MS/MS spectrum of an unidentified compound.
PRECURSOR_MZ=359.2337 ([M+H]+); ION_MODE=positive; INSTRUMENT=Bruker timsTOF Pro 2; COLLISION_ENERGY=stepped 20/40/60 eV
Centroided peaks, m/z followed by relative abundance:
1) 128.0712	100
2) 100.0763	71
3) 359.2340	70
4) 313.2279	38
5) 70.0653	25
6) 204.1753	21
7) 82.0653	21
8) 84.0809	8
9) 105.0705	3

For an [M+H]+ ion, the uncharged species has mass 359.2337 - 1.0073 = 358.2264 Da.
Mass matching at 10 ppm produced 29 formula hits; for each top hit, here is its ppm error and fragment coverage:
C18H31FN2O4 -1.0 ppm, 87%
C21H30N2O3 +2.2 ppm, 100%
C15H31N6O2P +5.1 ppm, 100%
C14H27FN8O2 +6.5 ppm, 100%
Tied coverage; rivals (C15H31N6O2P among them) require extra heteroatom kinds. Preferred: C21H30N2O3, +2.2 ppm, RDBE 8.
Reading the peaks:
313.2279 C20H29N2O+, loss of formic acid (or H2O + CO) (CH2O2)
204.1753 C14H22N+, loss of C7H9NO3
128.0712 C6H10NO2+, loss of C15H21NO
100.0763 C5H10NO+, loss of C16H21NO2
84.0809 C5H10N+, loss of C16H21NO3; tetrahydropyridinium (piperidine type)
82.0653 C5H8N+, loss of C16H23NO3
70.0653 C4H8N+, loss of C17H23NO3; pyrrolinium (proline/pyrrolidine immonium)
The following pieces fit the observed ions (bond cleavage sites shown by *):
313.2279 *C1CCCN1CC(=O)N1CCC(CCc2ccc(C)cc2)CC1
204.1753 *N1CCC(CCc2ccc(C)cc2)CC1
128.0712 *CN1CCCC1C(=O)O
100.0763 *C(=O)C1CCCN1*
Match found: C21H30N2O3 / c1(CCC2CCN(C(=O)CN3CCCC3C(=O)O)CC2)ccc(C)cc1
